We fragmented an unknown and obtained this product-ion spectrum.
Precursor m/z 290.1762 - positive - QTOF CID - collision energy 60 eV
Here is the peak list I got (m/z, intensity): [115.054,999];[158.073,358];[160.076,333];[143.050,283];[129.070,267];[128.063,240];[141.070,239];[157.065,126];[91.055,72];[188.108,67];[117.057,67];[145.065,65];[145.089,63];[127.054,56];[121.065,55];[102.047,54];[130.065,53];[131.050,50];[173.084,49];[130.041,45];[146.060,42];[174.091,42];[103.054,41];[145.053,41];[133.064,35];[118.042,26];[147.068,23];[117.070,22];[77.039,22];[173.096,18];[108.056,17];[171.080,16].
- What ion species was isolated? [M+H]+
- Best-fit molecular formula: C17H23NO3
- Substructure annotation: amide, methoxy, benzene ring
- Output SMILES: COc1ccc2c(c1)C1(CC1)CN(C(=O)CC(C)OC)C2
- Name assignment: 3-methoxy-1-{6'-methoxy-2',3'-dihydro-1'H-spiro[cyclopropane-1,4'-isoquinolin]-2'-yl}butan-1-one
